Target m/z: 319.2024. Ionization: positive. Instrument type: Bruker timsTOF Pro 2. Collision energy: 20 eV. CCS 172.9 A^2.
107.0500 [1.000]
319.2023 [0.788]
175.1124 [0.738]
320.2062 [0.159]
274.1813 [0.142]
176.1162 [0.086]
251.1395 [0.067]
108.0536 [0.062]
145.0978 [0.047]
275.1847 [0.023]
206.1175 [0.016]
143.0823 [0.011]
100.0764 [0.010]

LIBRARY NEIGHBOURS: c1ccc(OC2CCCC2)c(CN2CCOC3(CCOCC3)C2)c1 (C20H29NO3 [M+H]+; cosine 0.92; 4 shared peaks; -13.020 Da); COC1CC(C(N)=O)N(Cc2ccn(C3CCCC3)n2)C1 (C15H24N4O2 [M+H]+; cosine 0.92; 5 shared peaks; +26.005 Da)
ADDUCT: [M+H]+
FORMULA: C18H26N2O3
NEUTRAL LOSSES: CH3NO (formamide (or NH3 + CO)) to 274.1813
SMILES: COC1CC(C(N)=O)N(Cc2ccccc2OC2CCCC2)C1
